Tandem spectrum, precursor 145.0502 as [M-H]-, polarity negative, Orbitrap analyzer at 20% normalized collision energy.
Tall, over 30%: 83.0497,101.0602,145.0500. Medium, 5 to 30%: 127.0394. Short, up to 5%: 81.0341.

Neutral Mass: 146.0579
Formula: C6H10O4
Fragments: 127.0394 C6H7O3-; 101.0602 C5H9O2-; 83.0497 C5H7O-
Groups: carboxylic acid
Name: adipic acid
Smiles: O=C(O)CCCCC(=O)O
Reported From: Homo sapiens, Arabidopsis thaliana
